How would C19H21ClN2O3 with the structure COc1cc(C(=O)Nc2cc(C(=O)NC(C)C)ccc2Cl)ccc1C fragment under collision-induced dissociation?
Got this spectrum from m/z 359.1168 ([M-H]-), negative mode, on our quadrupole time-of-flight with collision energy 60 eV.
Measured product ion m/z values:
106.0423 100
151.9901 12 C7H3ClNO-
166.0618 16
193.0515 14 C10H10ClN2-
194.0614 15
222.0575 14
222.0910 13
223.0637 89 C11H12ClN2O-
234.0408 14
237.0651 30
279.1143 63 C17H15N2O2-
307.1114 16
Ion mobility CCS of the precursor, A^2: 194.8
